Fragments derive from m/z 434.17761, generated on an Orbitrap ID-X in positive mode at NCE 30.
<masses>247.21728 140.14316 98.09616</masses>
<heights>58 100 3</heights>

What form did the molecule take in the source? [M+H]+. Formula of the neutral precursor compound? C23H29Cl2N3O. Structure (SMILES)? CCCCN1CCC(N(Cc2ccccc2)C(=O)Nc2ccc(Cl)c(Cl)c2)CC1. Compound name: NAcM-OPT.
